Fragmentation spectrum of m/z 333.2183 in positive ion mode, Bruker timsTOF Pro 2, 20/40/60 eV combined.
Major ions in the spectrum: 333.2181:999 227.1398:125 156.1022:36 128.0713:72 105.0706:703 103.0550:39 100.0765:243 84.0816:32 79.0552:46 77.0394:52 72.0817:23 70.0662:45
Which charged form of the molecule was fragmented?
[M+H]+
Fragmentation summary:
227.1398 C11H19N2O3+; 128.0713 C6H10NO2+; 105.0706 C8H9+; 103.0550 C8H7+; 100.0765 C5H10NO+; 79.0552 C6H7+; 77.0394 C6H5+; 70.0662 C4H8N+
To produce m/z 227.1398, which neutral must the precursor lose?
C8H10
Which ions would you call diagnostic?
100.0765 = methylene-morpholinium; 84.0816 = tetrahydropyridinium (piperidine type); 77.0394 = phenyl
Elemental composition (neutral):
C19H28N2O3
Compute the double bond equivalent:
7
Translate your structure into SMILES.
c1ccc(COC2CCN(C(=O)C3CN(C)CCO3)CC2)c(C)c1
Known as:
4-methyl-2-{4-[(2-methylphenyl)methoxy]piperidine-1-carbonyl}morpholine
